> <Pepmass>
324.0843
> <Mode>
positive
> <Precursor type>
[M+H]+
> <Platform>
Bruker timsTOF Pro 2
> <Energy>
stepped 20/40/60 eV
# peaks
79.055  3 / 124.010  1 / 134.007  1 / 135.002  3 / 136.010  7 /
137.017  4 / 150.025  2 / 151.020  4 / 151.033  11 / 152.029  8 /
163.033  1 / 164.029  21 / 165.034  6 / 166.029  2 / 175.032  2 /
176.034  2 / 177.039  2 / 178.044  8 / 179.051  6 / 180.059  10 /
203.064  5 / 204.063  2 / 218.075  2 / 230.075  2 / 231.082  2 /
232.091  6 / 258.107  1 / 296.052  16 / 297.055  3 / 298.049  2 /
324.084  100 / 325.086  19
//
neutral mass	323.0762
precursor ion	C14H18N3O2S2+
fragments	296.052 C12H14N3O2S2+, 180.059 C8H10N3S+, 178.044 C8H8N3S+, 164.029 C7H6N3S+, 152.029 C6H6N3S+
neutral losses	C2H4 (ethylene) to 296.052
formula	C14H17N3O2S2
rdbe	8
groups	sulfone, thiophene, pyrimidine
smiles	O=S1(=O)CCN(c2ncnc3ccsc23)CCC12CCC2
name	8-{thieno[3,2-d]pyrimidin-4-yl}-5lambda6-thia-8-azaspiro[3.6]decane-5,5-dione
